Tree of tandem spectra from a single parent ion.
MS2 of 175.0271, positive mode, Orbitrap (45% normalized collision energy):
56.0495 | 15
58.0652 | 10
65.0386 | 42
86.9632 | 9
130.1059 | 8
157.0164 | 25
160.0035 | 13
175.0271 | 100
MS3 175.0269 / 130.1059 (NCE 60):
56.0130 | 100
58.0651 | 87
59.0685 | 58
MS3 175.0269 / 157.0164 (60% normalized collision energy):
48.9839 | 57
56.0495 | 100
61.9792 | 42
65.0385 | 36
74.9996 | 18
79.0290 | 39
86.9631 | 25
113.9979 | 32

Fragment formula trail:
C6H8ClN2O2+, minus H2O gives C6H6ClN2O+
adduct: [M+H]+
formula: C6H7ClN2O2
smiles: CCc1[nH]nc(C(=O)O)c1Cl
